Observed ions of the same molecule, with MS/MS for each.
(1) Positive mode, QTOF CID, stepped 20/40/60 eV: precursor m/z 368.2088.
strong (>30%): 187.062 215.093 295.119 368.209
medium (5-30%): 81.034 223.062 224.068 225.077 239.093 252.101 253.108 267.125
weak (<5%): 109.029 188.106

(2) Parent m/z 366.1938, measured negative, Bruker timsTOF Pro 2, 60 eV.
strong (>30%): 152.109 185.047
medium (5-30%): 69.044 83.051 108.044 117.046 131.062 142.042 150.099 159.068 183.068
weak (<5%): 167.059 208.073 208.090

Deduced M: 367.2015 from 368.2088 as [M+H]+; 367.2011 from 366.1938 as [M-H]-.
{"formula": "C20H25N5O2", "fragments": "from the [M-H]- precursor, 185.047 C9H5N4O-, 159.068 C8H7N4-, 152.109 C9H14NO-, 131.062 C8H7N2-, 83.051 C5H7O-", "smiles": "CCN(CC)Cc1ccc(C(=O)Nc2cccc(-c3nncn3CC)c2)o1"}
